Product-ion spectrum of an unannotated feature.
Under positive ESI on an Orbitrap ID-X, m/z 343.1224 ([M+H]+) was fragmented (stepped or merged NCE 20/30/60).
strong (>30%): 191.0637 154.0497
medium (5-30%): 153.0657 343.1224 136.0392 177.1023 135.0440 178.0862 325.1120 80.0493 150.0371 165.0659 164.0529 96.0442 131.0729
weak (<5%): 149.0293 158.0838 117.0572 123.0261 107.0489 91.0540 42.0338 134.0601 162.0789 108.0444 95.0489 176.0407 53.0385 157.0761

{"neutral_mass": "342.1150", "precursor_ion": "C17H19N4O2S+", "fragments": "191.0637 C10H11N2S+, 153.0657 C7H9N2O2+, 136.0392 C7H6NO2+", "formula": "C17H18N4O2S", "rdbe": "11", "groups": "amide; pyridine; thiophene; pyrazole", "smiles": "Cn1cc(-c2ccc(CCNC(=O)c3cccn(C)c3=O)s2)cn1", "name": "1-methyl-N-{2-[5-(1-methyl-1H-pyrazol-4-yl)thiophen-2-yl]ethyl}-2-oxo-1,2-dihydropyridine-3-carboxamide"}
